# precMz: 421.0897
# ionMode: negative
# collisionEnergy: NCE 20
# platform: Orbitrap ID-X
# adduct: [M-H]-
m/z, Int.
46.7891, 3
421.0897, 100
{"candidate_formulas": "C19H22N2O5S2 (-0.1 ppm), C10H21F6N4O3PS (-1.5 ppm), C14H22F4N2O4S2 (+3.0 ppm), C24H19FO4S (-4.3 ppm); 130 CHNOPSFCl formulas within 5 ppm", "formula": "C19H22N2O5S2"}
